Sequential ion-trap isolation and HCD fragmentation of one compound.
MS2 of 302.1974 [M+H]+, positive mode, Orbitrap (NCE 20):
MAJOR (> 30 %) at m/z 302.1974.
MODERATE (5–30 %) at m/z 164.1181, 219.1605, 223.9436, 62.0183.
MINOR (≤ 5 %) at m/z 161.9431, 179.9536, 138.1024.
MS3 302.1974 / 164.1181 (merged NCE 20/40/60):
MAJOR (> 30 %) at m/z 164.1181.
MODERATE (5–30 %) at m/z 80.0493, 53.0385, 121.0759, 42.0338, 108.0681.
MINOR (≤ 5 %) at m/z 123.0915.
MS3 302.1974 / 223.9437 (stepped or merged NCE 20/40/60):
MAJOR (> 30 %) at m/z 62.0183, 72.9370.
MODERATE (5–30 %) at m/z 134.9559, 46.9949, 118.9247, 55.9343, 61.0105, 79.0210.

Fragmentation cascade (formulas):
C16H24N5O+, minus C7H10N2O gives C9H14N3+
Molecular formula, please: C16H23N5O. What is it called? 2,4,5-trimethyl-6-{4-[(5-methyl-1,2-oxazol-3-yl)methyl]piperazin-1-yl}pyrimidine. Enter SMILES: Cc1nc(C)c(C)c(N2CCN(Cc3cc(C)on3)CC2)n1.
